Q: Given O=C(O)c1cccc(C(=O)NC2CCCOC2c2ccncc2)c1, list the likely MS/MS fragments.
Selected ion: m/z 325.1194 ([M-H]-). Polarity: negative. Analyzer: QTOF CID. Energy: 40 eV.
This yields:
{"ms2": [[281.1322,2],[208.0973,2],[203.0827,3],[178.0862,2],[172.0763,38],[146.0612,4],[120.0465,44],[108.0450,27],[102.0342,9],[92.0510,12],[78.0352,100],[77.0404,5]]}
CCS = 186.8
